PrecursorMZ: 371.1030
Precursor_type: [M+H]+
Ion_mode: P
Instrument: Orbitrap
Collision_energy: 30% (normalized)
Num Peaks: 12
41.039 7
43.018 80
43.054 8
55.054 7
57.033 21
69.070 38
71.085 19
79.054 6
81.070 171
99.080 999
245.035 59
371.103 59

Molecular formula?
C17H17F3N2O2S
Fragmentation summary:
245.035 C10H8F3N2S+, 99.080 C6H11O+, 81.070 C6H9+, 69.070 C5H9+, 43.018 C2H3O+
SMILES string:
CC1(C(=O)Nc2nc(-c3cccc(C(F)(F)F)c3)cs2)CCOCC1
